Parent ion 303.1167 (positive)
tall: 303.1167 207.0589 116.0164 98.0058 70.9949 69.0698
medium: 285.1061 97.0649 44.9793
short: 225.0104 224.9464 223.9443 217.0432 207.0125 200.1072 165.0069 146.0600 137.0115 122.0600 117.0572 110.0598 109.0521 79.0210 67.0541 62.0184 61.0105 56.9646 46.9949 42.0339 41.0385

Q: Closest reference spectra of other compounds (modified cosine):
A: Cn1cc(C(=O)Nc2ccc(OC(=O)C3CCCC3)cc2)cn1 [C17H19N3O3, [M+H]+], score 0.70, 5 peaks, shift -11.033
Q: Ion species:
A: [M+H]+
Q: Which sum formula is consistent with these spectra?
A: C16H18N2O2S
Q: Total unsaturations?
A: 9
Q: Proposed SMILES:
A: O=C(Nc1cccc(OCc2cscn2)c1)C1CCCC1
Q: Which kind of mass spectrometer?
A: Orbitrap ID-X, MSn scans merged into one pseudo-MS2
Q: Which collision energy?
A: NCE 20/30/40/60 merged
